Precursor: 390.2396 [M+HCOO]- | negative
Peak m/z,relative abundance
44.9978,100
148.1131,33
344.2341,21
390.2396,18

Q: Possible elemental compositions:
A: C20H31N3O2 (-0.7 ppm), C13H31N9S (-2.7 ppm), C15H31F4N3O (+3.1 ppm), C13H28FN9O (+3.8 ppm); 7 CHNOPSFCl formulas within 5 ppm
Q: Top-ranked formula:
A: C20H31N3O2
Q: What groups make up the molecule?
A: tertiary amine, urea, benzene ring, morpholine
Q: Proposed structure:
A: CC(C)(C)c1ccc(NC(=O)NCC2(N3CCOCC3)CCC2)cc1
Q: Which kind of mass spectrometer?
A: Orbitrap ID-X
Q: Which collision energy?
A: merged NCE 15/20/60
